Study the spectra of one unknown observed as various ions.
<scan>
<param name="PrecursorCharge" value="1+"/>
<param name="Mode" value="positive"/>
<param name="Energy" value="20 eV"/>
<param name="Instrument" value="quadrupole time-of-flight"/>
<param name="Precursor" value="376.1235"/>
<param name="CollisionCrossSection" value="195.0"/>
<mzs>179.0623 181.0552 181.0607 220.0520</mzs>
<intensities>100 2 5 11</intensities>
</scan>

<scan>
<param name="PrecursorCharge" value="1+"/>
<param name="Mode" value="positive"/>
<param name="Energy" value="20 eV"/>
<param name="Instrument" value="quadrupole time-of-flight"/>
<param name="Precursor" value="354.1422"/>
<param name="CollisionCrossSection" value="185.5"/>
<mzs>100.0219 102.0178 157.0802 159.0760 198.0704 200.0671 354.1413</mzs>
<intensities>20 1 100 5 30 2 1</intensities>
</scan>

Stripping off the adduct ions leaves 353.1343 from 376.1235 as [M+Na]+, 353.1349 from 354.1422 as [M+H]+.
FORMULA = C15H23N5OS2
FRAGMENTS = from the [M+Na]+ precursor, 220.0520 C8H11N3NaOS+; 179.0623 C7H12N2NaS+
SMILES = CCC(CC)c1nnc(NC(=O)N(CC)CCc2nccs2)s1
NAME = 1-ethyl-3-[5-(pentan-3-yl)-1,3,4-thiadiazol-2-yl]-1-[2-(1,3-thiazol-2-yl)ethyl]urea
